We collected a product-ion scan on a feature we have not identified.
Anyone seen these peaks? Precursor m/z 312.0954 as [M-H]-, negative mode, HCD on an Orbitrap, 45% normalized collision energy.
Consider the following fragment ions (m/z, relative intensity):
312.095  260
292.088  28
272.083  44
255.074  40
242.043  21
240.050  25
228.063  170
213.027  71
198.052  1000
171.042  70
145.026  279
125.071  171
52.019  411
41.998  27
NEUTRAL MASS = 313.1038
PRECURSOR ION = C14H13F3N3O2-
FRAGMENTS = 272.083 C14H11FN3O2-, 145.026 C7H4F3-
DIAGNOSTIC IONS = 41.998 = cyanate
FORMULA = C14H14F3N3O2
RDBE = 8
GROUPS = benzene ring; pyrimidine; trifluoromethyl
SMILES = Cn1c(NCc2cccc(C(F)(F)F)c2)cc(=O)n(C)c1=O
